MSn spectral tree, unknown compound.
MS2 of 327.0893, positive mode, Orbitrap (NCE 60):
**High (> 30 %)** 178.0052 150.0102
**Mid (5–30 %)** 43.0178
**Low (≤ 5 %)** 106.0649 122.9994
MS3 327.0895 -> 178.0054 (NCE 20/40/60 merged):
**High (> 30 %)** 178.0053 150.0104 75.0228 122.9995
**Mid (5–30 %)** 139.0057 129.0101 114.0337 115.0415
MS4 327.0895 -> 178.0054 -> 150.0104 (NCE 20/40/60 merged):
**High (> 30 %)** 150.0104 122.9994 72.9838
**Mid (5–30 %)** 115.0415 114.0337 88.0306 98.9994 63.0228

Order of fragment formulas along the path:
C18H16ClN2O2+ -(C9H11NO)-> C9H5ClNO+ -(CO)-> C8H5ClN+
Note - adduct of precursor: [M+H]+
What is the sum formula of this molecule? C18H15ClN2O2
What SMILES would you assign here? Cc1onc(-c2ccccc2Cl)c1C(=O)N(C)c1ccccc1
